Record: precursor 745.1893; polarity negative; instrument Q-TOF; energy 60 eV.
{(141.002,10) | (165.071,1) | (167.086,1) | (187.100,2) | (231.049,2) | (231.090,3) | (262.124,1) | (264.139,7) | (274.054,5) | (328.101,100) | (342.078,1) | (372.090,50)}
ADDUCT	[2M-H]-
FORMULA	C19H19NO5S
SMILES	O=C(O)C1CCN(C(=O)c2cccc(CS(=O)(=O)c3ccccc3)c2)C1
NAME	1-{3-[(benzenesulfonyl)methyl]benzoyl}pyrrolidine-3-carboxylic acid
